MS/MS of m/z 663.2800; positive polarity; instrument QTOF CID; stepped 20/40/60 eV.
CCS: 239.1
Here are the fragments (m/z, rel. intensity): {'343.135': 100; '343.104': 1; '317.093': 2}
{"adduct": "[2M+Na]+", "formula": "C16H18F2N4O", "precursor_ion": "C32H36F4N8NaO2+"}
